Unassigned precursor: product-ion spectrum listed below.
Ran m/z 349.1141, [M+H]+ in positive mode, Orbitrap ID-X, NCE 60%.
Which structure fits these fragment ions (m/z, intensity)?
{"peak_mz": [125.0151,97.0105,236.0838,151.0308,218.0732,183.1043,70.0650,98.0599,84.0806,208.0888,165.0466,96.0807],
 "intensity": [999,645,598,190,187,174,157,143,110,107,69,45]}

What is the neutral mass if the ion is [M+H]+? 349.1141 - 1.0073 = 348.1068 Da.
Taking C18H21ClN2OS from the 46 candidates at 5 ppm (+1.5 ppm error, RDBE 9).
Taking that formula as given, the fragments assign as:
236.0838 C13H15ClNO+, loss of C5H7NS
218.0732 C13H13ClN+, loss of C5H9NOS
183.1043 C13H13N+, loss of C5H9ClNOS
151.0308 C9H8Cl+, loss of C9H14N2OS
125.0151 C7H6Cl+, loss of C11H16N2OS; chlorobenzyl
97.0105 C5H5S+, loss of C13H17ClN2O
70.0650 C4H8N+, loss of C14H14ClNOS
Bond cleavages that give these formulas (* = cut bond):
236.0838 *C(=O)N1CCCCC(c2ccc(Cl)cc2)C1
125.0151 *C(*)c1ccc(Cl)cc1
97.0105 *Cc1cccs1
Record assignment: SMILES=O=C(NCc1cccs1)N1CCCCC(c2ccc(Cl)cc2)C1; formula=C18H21ClN2OS
Other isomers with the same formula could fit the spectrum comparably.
